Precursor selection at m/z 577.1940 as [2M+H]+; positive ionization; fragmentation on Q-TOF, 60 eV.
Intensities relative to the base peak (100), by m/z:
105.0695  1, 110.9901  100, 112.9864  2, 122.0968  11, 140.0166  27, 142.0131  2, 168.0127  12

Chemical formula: C15H16N2O2S
Q: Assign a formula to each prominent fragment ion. 168.0127 C7H6NO2S+, 140.0166 C6H6NOS+, 122.0968 C8H12N+, 110.9901 C5H3OS+
Please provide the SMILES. Cc1cccc(C)c1NC(=O)CNC(=O)c1cccs1
